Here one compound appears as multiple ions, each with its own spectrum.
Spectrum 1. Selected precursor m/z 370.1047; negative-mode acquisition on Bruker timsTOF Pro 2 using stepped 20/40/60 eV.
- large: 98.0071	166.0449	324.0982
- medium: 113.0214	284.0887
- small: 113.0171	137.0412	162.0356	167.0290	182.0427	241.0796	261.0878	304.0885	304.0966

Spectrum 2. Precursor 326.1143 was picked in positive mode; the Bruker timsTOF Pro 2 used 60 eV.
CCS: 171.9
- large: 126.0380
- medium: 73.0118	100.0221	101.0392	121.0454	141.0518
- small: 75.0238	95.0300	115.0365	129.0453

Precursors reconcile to 325.1065 from 370.1047 as [M+HCOO]-, 325.1070 from 326.1143 as [M+H]+.
{"formula": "C15H17F2N3OS", "fragments": "from the [M+HCOO]- precursor, 324.0982 C15H16F2N3OS-; 182.0427 C9H6F2NO-; 166.0449 C7H8N3S-; 113.0214 C6H3F2-; 98.0071 C4H4NS-", "smiles": "Cc1csc(C(C)NC(=O)NC(C)c2ccc(F)cc2F)n1"}
